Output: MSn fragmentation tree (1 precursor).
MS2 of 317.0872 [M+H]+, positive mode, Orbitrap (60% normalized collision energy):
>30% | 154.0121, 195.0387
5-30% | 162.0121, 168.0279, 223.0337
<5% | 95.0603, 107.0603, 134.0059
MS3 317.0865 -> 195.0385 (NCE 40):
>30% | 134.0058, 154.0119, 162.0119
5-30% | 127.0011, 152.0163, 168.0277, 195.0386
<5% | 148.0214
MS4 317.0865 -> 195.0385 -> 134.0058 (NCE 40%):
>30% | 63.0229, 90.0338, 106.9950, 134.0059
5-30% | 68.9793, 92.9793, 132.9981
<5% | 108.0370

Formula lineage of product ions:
C15H14FN4OS+ -(C6H6N2O)-> C9H8FN2S+ -(C2H4FN)-> C7H4NS+
Q: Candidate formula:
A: C15H13FN4OS
Q: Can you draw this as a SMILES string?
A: CN(CC(=O)Nc1cccnc1)c1nc2c(F)cccc2s1
